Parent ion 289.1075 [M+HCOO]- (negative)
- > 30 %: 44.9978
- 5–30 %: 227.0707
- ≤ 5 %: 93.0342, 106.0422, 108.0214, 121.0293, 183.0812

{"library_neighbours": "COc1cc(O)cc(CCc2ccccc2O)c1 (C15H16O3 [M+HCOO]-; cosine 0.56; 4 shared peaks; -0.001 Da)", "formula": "C15H16O3", "class": "Phenylpropanoids and polyketides / Stilbenes", "np_class": "Shikimates and Phenylpropanoids; Stilbenoids; Monomeric stilbenes", "groups": "phenol, methoxy, benzene ring", "smiles": "COc1cc(O)cc(CCc2cccc(O)c2)c1", "name": "batatasin III", "main_family": "Orchidaceae", "instrument": "Orbitrap ID-X", "collision_energy": "NCE 60"}
